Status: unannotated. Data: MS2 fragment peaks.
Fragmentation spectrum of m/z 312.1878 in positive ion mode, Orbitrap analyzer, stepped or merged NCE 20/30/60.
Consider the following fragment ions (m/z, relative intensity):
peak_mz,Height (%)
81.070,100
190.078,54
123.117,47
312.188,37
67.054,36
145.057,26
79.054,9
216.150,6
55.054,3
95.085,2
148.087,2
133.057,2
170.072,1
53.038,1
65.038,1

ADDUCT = [M+H]+
NEUTRAL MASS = 311.1809
PRECURSOR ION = C16H24F2N3O+
FRAGMENTS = 216.150 C13H18N3+, 190.078 C7H10F2N3O+, 145.057 C6H7F2N2+, 123.117 C9H15+, 81.070 C6H9+, 79.054 C6H7+, 67.054 C5H7+
FORMULA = C16H23F2N3O
RDBE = 6
GROUPS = amide; pyrazole
SMILES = Cc1cc(C(F)F)nn1CC(=O)NC(C)C1CC2CCC1C2
